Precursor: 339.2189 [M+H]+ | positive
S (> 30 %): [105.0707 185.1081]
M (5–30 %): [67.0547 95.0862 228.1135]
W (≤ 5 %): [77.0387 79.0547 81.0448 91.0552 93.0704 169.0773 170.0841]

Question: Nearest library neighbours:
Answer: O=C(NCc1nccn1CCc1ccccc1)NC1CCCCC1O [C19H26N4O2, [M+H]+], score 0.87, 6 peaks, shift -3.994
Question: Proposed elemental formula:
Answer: C20H26N4O
Question: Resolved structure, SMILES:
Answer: O=C(NCc1nccn1CCc1ccccc1)NC(C1CC1)C1CC1
Question: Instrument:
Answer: Bruker timsTOF Pro 2
Question: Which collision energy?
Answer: 40 eV
Question: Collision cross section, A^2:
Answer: 181.7
